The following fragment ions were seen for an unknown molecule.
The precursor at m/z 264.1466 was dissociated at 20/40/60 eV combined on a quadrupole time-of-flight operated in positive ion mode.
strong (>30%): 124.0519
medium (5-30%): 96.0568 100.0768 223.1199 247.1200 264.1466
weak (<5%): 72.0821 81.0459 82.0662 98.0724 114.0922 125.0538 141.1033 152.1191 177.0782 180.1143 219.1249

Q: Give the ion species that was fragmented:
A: [M+H]+
Q: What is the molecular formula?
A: C12H17N5O2
Q: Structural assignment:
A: C(C)(C)c1onc(C)c1NC(=O)Nc1cc(C)n[nH]1
